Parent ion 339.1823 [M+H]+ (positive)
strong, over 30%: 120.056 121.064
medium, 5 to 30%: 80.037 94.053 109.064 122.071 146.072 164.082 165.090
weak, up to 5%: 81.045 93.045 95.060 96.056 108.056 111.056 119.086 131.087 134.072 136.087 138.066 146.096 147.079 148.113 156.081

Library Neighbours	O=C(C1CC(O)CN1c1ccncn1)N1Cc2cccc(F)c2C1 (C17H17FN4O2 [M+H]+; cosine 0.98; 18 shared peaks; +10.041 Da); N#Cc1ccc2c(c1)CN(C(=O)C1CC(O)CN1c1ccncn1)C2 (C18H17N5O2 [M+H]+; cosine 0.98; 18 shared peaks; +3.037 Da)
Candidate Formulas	C14H25F3N4S (-0.5 ppm), C19H22N4O2 (+2.2 ppm), C18H27ClN2O2 (-3.2 ppm), C16H26ClF3N2 (+4.0 ppm), C16H26N4O2S (-7.8 ppm); 38 CHNOPSFCl formulas within 10 ppm
Formula	C19H22N4O2
Rdbe	11
Smiles	Cc1ccc2c(c1)CN(C(=O)C1CC(O)CN1c1ccncn1)CC2
Name	5-(7-methyl-1,2,3,4-tetrahydroisoquinoline-2-carbonyl)-1-(pyrimidin-4-yl)pyrrolidin-3-ol
Instrument	Bruker timsTOF Pro 2
Collision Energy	60 eV
Ccs	182.7
